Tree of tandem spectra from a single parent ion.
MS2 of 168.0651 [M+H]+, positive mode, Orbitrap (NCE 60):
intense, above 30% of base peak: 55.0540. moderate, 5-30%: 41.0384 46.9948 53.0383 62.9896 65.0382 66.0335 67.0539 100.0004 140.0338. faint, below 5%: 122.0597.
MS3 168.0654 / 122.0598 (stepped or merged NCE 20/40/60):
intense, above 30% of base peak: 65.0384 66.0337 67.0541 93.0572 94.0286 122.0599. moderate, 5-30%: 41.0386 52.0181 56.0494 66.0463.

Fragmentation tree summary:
C8H10NO3+, minus CH2O2 gives C7H8NO+
What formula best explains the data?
C8H9NO3
Structure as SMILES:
O=C(O)c1coc(C2CCC2)n1
